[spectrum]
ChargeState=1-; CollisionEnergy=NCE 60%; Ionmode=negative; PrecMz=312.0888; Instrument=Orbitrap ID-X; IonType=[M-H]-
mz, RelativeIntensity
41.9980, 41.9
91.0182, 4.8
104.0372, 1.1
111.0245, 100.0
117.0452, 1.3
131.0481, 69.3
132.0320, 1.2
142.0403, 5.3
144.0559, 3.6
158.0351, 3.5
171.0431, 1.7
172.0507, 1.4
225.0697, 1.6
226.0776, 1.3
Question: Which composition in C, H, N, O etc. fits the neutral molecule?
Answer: C15H12FN5O2
Question: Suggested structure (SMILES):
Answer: N(C(=O)COc1ccc(F)cc1)c1ccc(-n2cnnn2)cc1
